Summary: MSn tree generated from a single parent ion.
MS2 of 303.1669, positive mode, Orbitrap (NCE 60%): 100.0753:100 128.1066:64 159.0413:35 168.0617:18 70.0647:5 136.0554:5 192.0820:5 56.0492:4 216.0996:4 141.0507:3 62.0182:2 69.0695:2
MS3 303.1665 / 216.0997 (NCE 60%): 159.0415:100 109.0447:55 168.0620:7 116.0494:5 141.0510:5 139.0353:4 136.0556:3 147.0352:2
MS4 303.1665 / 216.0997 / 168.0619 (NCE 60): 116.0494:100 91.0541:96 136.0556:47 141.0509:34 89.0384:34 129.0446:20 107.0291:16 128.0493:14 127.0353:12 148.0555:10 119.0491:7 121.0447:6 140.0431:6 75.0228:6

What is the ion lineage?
C15H22F3N2O+, minus C4H9NO gives C11H13F3N+, minus C2H5F gives C9H8F2N+
adduct: [M+H]+
formula: C15H21F3N2O
smiles: c1cccc(CNCCCN2CCOCC2)c1C(F)(F)F
